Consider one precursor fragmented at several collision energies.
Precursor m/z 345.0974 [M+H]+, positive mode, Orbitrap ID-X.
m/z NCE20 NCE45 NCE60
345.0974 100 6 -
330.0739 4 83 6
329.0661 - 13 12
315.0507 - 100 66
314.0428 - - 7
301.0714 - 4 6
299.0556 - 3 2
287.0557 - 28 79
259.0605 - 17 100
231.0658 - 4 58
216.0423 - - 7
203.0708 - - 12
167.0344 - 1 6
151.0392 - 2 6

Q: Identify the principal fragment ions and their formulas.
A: 330.0739 C17H14O7+; 329.0661 C17H13O7+; 315.0507 C16H11O7+; 287.0557 C15H11O6+
Q: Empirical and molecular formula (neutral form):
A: C18H16O7
Q: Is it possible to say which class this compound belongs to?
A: O-methylated flavonoids
Q: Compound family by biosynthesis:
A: Shikimates and Phenylpropanoids; Flavonoids
Q: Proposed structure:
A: COc1cc(O)c2c(=O)c(OC)c(-c3ccc(O)c(OC)c3)oc2c1
Q: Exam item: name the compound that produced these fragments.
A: Pachypodol
Q: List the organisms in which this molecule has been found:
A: Pogostemon cablin, Physalis coztomatl, Melicope viticina and 29 more
